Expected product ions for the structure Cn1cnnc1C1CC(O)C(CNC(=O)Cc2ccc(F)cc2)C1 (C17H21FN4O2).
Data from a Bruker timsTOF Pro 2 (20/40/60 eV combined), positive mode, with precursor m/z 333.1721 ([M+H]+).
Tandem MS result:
m=333.1730 i=100 "C17H22FN4O2+" | m=162.1036 i=71 | m=315.1628 i=36 "C17H20FN4O+" | m=179.1300 i=33 | m=109.0455 i=23 "C7H6F+" | m=197.1409 i=11 | m=147.0798 i=9 | m=180.1195 i=8 "C11H15FN+" | m=84.0562 i=8 "C3H6N3+" | m=146.0722 i=7 | m=79.0547 i=4 "C6H7+" | m=150.1031 i=4 "C8H12N3+"
CCS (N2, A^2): 179.3
